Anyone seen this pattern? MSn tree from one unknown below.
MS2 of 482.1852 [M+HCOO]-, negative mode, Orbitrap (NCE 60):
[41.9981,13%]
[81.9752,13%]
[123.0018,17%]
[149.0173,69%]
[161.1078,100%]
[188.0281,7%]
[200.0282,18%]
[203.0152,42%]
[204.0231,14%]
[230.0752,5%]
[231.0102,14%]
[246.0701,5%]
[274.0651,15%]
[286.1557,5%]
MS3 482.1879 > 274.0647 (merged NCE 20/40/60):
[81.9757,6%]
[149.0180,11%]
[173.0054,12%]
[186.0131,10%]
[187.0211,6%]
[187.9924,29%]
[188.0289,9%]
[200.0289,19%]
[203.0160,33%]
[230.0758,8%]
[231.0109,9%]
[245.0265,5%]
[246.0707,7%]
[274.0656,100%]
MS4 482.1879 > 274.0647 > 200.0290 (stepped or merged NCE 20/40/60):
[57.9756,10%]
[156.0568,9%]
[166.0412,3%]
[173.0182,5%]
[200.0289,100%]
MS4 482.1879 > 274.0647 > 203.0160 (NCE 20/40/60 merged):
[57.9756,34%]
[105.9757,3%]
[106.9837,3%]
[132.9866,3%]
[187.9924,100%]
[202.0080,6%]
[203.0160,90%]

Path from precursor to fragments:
C24H28N5O4S- -(C11H16N2O2)-> C13H12N3O2S- -(C3H6O2)-> C10H6N3S-
C24H28N5O4S- -(C11H16N2O2)-> C13H12N3O2S- -(C4H7O)-> C9H5N3OS-
formula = C23H27N5O2S
smiles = CCCC(NC(=O)c1cnc2snc(C)c2c1)C(=O)Nc1cccc(N2CCCC2)c1
name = 2-({3-methyl-[1,2]thiazolo[5,4-b]pyridin-5-yl}formamido)-N-[3-(pyrrolidin-1-yl)phenyl]pentanamide
